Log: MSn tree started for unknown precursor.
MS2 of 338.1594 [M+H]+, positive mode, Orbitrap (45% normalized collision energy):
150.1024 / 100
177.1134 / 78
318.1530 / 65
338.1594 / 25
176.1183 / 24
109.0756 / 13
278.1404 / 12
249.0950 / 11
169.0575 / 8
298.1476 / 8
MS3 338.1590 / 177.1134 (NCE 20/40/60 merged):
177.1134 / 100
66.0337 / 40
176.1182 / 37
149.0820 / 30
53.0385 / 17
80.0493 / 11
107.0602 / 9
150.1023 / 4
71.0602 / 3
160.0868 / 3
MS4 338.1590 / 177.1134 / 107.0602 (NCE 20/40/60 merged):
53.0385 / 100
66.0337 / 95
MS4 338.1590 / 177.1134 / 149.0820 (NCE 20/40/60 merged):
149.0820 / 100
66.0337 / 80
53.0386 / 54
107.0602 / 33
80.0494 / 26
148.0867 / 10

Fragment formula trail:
C16H19F3N5+, minus C7H6F3N gives C9H13N4+, minus C3H6N2 gives C6H7N2+
C16H19F3N5+, minus C7H6F3N gives C9H13N4+, minus C2H4 gives C7H9N4+
1. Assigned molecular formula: C16H18F3N5
2. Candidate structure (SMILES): Cc1ncnc(N2CCN(c3ccc(C(F)(F)F)nc3)CC2)c1C
